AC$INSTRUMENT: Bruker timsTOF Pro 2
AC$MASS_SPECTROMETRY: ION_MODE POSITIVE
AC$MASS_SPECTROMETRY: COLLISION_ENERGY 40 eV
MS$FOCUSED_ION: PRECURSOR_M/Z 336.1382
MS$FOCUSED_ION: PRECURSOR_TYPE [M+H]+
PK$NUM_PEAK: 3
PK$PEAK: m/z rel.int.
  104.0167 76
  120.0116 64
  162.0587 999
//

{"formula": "C16H21N3O3S", "fragments": "162.0587 C6H12NO2S+; 120.0116 C3H6NO2S+; 104.0167 C3H6NOS+", "smiles": "C1CS(=O)(=O)CC(C)N1Cc1nc(CCc2ccccc2)no1"}
